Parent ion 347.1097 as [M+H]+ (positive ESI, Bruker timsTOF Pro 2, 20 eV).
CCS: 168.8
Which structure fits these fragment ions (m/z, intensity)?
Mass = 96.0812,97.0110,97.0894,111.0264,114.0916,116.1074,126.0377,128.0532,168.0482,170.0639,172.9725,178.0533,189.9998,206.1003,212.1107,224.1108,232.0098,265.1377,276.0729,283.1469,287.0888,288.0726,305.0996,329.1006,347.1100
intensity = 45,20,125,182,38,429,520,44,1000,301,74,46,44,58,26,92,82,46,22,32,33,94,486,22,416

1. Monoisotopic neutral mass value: 346.1021
2. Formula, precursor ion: C14H23N2O4S2+
3. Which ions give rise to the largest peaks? 305.0996 C12H21N2O3S2+; 170.0639 C8H12NOS+; 168.0482 C8H10NOS+; 126.0377 C6H8NS+; 116.1074 C6H14NO+
4. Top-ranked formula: C14H22N2O4S2
5. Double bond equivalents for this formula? 5
6. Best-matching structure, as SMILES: CC(=O)NCCc1ccc(S(=O)(=O)N2CC(C)C(CO)C2)s1
7. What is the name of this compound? N-[2-(5-{[(3S,4S)-3-(hydroxymethyl)-4-methylpyrrolidin-1-yl]sulfonyl}thiophen-2-yl)ethyl]acetamide
